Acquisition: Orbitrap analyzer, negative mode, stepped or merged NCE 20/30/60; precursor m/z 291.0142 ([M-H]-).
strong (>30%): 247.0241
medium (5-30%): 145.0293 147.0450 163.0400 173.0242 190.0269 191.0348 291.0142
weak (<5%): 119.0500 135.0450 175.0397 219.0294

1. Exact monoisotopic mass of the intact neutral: 292.0219
2. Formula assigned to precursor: C13H7O8-
3. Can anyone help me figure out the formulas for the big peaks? 247.0241 C12H7O6-; 191.0348 C10H7O4-; 173.0242 C10H5O3-
4. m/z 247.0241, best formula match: C12H7O6-
5. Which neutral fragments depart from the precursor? CO2 (carbon dioxide) to 247.0241
6. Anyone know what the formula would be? C13H8O8
7. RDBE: 10
8. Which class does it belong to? Isocoumarins and derivatives
9. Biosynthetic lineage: Shikimates and Phenylpropanoids; Coumarins
10. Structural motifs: carboxylic acid; ketone; phenol; benzene ring
11. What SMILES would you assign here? c1c(O)c(O)c(O)c2c3c(oc(=O)c12)C(=O)CC3C(=O)O
12. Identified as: (1S)-7,8,9-trihydroxy-3,5-dioxo-1,2-dihydrocyclopenta[c]isochromene-1-carboxylic acid
